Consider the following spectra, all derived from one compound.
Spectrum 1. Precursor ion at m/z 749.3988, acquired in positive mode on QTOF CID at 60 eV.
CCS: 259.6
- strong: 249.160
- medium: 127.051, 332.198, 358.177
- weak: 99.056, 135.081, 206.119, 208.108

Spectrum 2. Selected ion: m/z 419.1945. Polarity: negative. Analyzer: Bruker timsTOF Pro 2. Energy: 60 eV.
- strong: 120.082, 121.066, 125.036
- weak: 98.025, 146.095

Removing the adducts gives 374.1958 from 749.3988 as [2M+H]+; 374.1963 from 419.1945 as [M+HCOO]-.
{"formula": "C19H26N4O4", "fragments": "from the [M+HCOO]- precursor, 125.036 C5H5N2O2-; 121.066 C8H9O-; 120.082 C8H10N-; 98.025 C4H4NO2-", "smiles": "C(=O)(COc1cc(C)cc(C)c1)N1CCN(C(=O)C2(NC(N)=O)CC2)CC1"}
